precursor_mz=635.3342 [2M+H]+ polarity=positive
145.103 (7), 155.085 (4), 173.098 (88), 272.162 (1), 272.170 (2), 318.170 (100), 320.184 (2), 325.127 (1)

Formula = C18H23NO4
Groups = carboxylic acid; amide; benzene ring; morpholine
Smiles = CC1(C(=O)O)CN(C(=O)c2cccc3c2CCCCC3)CCO1
Instrument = Bruker timsTOF Pro 2
Collision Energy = 20/40/60 eV combined
Ccs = 245.9
